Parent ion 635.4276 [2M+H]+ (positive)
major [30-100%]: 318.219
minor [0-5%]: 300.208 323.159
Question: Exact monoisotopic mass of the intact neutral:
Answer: 317.2103
Question: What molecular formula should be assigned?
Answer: C18H27N3O2
Question: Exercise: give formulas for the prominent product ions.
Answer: 318.219 C18H28N3O2+, 300.208 C18H26N3O+
Question: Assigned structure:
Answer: CC(NC(=O)NCC(C)(C)C(O)C(C)C)c1cccc(C#N)c1
Question: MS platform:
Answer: Bruker timsTOF Pro 2
Question: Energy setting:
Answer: 20 eV
Question: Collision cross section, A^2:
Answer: 251.4
